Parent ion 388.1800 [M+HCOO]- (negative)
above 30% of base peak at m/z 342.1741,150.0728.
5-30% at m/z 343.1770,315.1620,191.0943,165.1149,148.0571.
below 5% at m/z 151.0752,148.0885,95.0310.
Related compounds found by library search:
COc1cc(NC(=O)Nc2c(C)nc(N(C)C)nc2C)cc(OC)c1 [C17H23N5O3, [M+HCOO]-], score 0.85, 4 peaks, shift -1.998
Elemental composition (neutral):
C18H22FN5O
Annotated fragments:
342.1741 C18H21FN5O-, 315.1620 C17H20FN4O-, 191.0943 C9H11N4O-, 165.1149 C8H13N4-, 150.0728 C9H9FN-, 148.0885 C8H10N3-, 148.0571 C9H7FN-, 95.0310 C6H4F-
Which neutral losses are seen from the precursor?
CH2O2 (formic acid from the adduct) to 342.1741
Key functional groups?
urea, benzene ring, aryl fluoride
Tentative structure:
CCc1nc2n(n1)CC(NC(=O)NC1CC1c1cccc(F)c1)CC2
Instrument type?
Bruker timsTOF Pro 2
CE:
20/40/60 eV combined
Collision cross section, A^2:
204.2
